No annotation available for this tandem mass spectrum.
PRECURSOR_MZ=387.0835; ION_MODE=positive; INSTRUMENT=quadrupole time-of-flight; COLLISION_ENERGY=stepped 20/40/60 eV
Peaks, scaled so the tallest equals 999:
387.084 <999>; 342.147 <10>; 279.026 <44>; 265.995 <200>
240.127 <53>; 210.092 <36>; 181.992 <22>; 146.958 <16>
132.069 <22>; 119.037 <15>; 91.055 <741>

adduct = [M+H]+
formula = C19H18N2O3S2
groups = amide, aniline nitrogen, sulfonamide, benzene ring, thiophene
smiles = CN(Cc1ccccc1)C(=O)c1ccc(NS(=O)(=O)c2cccs2)cc1
